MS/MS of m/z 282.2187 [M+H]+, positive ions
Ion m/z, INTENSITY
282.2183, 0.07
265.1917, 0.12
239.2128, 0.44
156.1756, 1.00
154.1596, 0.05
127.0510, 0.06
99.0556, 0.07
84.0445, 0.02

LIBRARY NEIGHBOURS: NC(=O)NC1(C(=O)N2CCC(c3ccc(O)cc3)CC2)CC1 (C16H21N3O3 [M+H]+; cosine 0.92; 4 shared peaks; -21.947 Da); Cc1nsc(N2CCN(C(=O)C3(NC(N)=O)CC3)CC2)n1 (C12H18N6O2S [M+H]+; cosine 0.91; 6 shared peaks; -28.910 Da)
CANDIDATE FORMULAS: C12H28FN3O3 (-0.2 ppm), C8H27N9S (+1.5 ppm), C15H27N3O2 (+3.9 ppm); 6 CHNOPSFCl formulas within 10 ppm
FORMULA: C15H27N3O2
RDBE: 4
GROUPS: amide, urea
SMILES: C1(CC)(CC)CCCN(C(=O)C2(NC(N)=O)CC2)CC1
INSTRUMENT: Bruker timsTOF Pro 2
COLLISION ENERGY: stepped 20/40/60 eV
CCS: 168.5
